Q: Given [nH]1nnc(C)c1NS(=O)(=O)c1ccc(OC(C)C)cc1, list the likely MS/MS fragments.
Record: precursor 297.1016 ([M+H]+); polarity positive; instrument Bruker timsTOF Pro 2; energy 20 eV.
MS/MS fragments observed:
98.0592: 7, 141.0009: 73 C6H5O2S+,
156.9960: 15 C6H5O3S+, 183.0479: 19 C9H11O2S+,
199.0429: 8 C9H11O3S+, 255.0552: 26 C9H11N4O3S+,
297.1021: 100 C12H17N4O3S+
Ion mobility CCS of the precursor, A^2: 174.9
